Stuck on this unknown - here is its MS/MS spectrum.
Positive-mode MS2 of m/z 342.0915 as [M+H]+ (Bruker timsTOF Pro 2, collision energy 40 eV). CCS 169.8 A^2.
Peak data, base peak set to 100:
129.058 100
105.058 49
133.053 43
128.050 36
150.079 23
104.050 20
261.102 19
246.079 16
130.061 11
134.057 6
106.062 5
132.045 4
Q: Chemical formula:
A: C17H15N3O3S
Q: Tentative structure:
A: c12cccc(S(=O)(=O)N(C)c3ccccc3C(N)=O)c1cccn2
